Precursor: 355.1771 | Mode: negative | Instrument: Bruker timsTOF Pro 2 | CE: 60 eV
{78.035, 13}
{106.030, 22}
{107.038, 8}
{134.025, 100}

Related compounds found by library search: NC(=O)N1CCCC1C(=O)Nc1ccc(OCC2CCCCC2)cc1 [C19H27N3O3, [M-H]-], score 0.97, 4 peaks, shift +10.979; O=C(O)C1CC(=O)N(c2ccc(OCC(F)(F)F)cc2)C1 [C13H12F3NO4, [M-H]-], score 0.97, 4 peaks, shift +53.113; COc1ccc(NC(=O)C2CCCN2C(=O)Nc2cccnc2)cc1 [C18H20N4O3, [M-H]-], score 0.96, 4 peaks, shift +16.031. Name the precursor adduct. [M-H]-. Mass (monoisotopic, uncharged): 356.1848. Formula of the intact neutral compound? C19H24N4O3. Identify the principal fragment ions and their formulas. 134.025 C7H4NO2-, 106.030 C6H4NO-, 78.035 C5H4N-. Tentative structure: C1C(CC(=O)Nc2ccc(OCc3nc(C)no3)cc2)CC2CCC1N2.
